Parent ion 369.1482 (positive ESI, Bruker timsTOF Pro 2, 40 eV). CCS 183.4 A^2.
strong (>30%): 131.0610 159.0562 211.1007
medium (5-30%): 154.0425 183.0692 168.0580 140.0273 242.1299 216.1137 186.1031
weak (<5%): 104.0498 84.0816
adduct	[M+H]+
formula	C20H21ClN4O
smiles	O=C(Cc1n[nH]c2ccccc12)N1CCCN(c2ccccc2Cl)CC1
